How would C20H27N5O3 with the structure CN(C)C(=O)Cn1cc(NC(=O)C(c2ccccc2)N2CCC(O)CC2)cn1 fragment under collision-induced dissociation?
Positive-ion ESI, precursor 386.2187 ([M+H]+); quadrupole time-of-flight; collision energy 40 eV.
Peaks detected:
(285.1354 156) <C15H17N4O2+>
(257.1404 205) <C14H17N4O+>
(212.0823 498) <C12H10N3O+>
(190.1230 1000) <C12H16NO+>
(184.0869 166) <C11H10N3+>
(157.0764 55) <C10H9N2+>
(102.0920 68) <C5H12NO+>
(91.0550 97) <C7H7+>
